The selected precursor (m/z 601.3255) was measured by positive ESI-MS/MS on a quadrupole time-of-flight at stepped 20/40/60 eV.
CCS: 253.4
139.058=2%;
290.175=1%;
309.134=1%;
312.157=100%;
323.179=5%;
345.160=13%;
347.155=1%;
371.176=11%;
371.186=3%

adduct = [2M+Na]+
formula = C17H23NO3
fragments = 312.157 C17H23NNaO3+
